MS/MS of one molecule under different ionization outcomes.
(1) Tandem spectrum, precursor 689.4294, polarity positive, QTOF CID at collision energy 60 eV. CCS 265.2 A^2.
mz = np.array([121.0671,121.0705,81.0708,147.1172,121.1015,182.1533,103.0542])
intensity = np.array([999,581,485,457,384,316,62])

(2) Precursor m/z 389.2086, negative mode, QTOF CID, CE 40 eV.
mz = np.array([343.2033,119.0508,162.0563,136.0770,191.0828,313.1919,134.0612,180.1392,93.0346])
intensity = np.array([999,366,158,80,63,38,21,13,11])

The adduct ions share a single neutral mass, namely 344.2111 from 689.4294 as [2M+H]+, 344.2104 from 389.2086 as [M+HCOO]-.
Formula	C20H28N2O3
Fragments	from the [M+HCOO]- precursor, 343.2033 C20H27N2O3-; 191.0828 C10H11N2O2-; 162.0563 C9H8NO2-; 136.0770 C8H10NO-; 119.0508 C8H7O-
Smiles	CC(NC(=O)N1CC2(CCC2)C1C1CCOCC1)c1cccc(O)c1
